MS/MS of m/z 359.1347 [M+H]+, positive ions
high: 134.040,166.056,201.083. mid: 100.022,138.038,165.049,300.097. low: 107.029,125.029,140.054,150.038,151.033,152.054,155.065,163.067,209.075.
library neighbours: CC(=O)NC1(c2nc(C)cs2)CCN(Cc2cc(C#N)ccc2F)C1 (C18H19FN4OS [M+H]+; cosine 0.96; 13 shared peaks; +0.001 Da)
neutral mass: 358.1264
formula: C18H19FN4OS
rdbe: 11
smiles: CC(=O)NC1(c2nc(C)cs2)CCN(Cc2ccc(C#N)cc2F)C1
instrument: Bruker timsTOF Pro 2
collision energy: 40 eV
ccs: 186.2
